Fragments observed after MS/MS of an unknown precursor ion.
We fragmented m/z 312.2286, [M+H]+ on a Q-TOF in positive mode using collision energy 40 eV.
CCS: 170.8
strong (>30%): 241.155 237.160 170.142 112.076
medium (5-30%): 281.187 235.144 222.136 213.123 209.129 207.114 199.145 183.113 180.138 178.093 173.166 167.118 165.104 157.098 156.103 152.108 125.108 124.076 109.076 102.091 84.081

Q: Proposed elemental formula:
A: C16H29N3O3
Q: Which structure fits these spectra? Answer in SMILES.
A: CCC1CN(C(=O)C2(C(=O)NC)CCC2)CCN1CCOC
